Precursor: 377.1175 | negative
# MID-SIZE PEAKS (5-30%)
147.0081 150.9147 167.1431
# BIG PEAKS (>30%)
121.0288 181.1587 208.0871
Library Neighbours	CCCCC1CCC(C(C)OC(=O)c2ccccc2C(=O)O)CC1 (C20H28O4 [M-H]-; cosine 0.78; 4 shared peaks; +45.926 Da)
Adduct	[M+Cl]-
Candidate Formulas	C21H18N4O (+0.1 ppm), C15H25F3O3S (+1.3 ppm), C18H24F2O2S (+4.7 ppm); 28 CHNOPSFCl formulas within 5 ppm
Formula	C21H18N4O
Precursor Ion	C21H18ClN4O-
Rdbe	15
Smiles	O=C(NCc1ccccc1)Nc1c(-c2ccccc2)nc2ccccn12
Name	1-BENZYL-3-{2-PHENYLIMIDAZO[1,2-A]PYRIDIN-3-YL}UREA
Instrument	Orbitrap ID-X
Collision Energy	NCE 60
